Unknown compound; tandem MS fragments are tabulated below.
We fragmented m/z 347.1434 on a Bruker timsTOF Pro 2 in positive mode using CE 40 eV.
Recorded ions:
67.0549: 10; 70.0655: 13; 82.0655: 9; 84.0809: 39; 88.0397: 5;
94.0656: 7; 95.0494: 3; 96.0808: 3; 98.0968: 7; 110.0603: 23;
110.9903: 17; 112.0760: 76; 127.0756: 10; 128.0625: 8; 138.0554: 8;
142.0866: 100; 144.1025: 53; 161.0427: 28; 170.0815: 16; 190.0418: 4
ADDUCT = [M+H]+
FORMULA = C18H22N2O3S
SMILES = C1CN(C(=O)NCCc2csc3ccccc23)CCC1C(=O)OC
